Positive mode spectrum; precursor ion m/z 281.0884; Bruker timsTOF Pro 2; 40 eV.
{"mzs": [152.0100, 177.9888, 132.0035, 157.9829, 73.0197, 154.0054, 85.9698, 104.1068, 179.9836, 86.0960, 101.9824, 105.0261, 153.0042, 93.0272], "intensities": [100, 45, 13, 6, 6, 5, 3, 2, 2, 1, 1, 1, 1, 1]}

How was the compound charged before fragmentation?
[M+H]+
Anyone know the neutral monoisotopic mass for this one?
280.0806
m/z 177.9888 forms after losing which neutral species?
C5H13NO
Formula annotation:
C9H14F2N4O2S
How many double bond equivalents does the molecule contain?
4
What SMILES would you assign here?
CC(C)C(O)CNC(=O)Nc1nnc(C(F)F)s1
